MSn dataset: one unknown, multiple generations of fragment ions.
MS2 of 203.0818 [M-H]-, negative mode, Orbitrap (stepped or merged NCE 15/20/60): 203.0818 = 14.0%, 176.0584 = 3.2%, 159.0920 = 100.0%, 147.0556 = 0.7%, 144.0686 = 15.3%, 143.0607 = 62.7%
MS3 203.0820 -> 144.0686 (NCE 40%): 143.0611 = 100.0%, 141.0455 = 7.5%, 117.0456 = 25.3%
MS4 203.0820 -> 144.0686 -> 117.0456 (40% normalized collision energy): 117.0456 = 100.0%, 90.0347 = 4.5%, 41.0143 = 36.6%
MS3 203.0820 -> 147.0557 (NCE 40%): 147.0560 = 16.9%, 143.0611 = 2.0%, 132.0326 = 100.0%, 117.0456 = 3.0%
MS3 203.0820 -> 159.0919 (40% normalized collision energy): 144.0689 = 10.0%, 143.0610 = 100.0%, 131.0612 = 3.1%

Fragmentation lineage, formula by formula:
C11H11N2O2- -(C2H3O2)-> C9H8N2- -(C2H3)-> C7H5N2-
C11H11N2O2- -(C3H4O)-> C8H7N2O-
C11H11N2O2- -(CO2)-> C10H11N2-
1. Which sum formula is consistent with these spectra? C11H12N2O2
2. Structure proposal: CCc1nc2ccccc2n1CC(=O)O
